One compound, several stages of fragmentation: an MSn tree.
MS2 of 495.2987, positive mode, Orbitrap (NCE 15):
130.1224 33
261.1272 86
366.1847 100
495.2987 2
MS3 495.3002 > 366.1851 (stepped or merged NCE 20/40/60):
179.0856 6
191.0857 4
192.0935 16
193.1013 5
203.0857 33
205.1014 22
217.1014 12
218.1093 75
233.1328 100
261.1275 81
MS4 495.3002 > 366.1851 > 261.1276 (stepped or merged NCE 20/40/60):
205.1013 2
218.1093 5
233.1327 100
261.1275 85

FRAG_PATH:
C33H39N2O2+ -(C7H15NO)-> C26H24NO+ -(C7H7N)-> C19H17O+
1. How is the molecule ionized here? [M]+
2. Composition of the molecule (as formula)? C33H39N2O2+
3. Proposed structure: Cc1ccc(-c2ccc3c(c2)C=C(C(=O)Nc2ccc(C[N+](C)(C)C4CCOCC4)cc2)CCC3)cc1
